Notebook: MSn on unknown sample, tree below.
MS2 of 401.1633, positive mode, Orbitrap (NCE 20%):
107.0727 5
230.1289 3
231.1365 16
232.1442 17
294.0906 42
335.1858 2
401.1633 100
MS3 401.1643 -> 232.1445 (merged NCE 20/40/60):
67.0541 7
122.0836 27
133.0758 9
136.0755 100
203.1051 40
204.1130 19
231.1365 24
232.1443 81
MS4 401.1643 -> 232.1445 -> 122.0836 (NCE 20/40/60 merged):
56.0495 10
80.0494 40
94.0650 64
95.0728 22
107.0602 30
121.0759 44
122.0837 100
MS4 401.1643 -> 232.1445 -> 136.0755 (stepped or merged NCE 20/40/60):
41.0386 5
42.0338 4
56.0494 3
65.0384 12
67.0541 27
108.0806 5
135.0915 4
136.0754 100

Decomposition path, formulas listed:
C20H25N4O3S+ -(C7H7NO2S)-> C13H18N3O+
{"adduct": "[M+H]+", "formula": "C20H24N4O3S", "smiles": "Cc1ccc(NS(=O)(=O)c2c(-c3nc(C4CCC4)no3)c(C)n(C)c2C)cc1"}
